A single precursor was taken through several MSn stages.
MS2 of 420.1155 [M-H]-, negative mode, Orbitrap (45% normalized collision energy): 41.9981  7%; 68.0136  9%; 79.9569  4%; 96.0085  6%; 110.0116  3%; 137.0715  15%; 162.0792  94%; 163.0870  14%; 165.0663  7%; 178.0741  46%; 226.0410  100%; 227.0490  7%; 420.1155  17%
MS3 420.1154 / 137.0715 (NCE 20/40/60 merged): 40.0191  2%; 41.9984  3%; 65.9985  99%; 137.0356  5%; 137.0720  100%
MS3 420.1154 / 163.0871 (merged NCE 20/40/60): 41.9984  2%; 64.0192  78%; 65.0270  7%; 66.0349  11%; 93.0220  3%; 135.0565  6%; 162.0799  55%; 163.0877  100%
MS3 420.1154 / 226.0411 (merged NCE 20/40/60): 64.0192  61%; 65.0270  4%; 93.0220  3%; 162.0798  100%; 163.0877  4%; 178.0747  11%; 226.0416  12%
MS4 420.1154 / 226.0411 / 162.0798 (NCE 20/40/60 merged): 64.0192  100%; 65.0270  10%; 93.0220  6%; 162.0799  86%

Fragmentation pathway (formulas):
C20H23ClN3O3S-, minus C13H14ClNO2S gives C7H9N2O-
C20H23ClN3O3S-, minus C11H12ClNO2S gives C9H11N2O-
Q: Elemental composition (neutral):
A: C20H24ClN3O3S
Q: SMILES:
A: c1[nH]c(C(=O)N2CCCC2)cc1S(=O)(=O)N1CCCC1Cc1ccccc1Cl
